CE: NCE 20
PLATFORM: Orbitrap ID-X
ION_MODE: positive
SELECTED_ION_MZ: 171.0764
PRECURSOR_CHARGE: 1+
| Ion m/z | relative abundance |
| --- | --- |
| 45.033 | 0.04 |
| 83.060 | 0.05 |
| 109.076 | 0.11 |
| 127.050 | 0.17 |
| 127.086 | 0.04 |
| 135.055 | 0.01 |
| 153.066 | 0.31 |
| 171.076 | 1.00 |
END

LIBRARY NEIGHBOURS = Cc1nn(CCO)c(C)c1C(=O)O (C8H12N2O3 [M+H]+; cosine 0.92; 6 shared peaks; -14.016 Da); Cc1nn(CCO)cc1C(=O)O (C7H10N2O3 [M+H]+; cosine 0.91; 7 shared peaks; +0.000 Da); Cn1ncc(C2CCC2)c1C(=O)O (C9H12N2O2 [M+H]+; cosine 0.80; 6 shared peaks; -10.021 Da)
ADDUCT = [M+H]+
NEUTRAL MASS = 170.0691
FORMULA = C7H10N2O3
FRAGMENTS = 153.066 C7H9N2O2+, 127.086 C6H11N2O+, 127.050 C5H7N2O2+, 109.076 C6H9N2+, 83.060 C4H7N2+, 45.033 C2H5O+
SMILES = Cc1c(C(=O)O)cnn1CCO
